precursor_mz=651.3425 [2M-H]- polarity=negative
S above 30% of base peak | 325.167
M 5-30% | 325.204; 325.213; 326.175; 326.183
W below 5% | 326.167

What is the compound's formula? C18H22N4O2. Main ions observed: 325.167 C18H21N4O2-. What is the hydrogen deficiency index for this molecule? 10. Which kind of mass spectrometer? Bruker timsTOF Pro 2. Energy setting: 20 eV. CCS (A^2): 266.9.
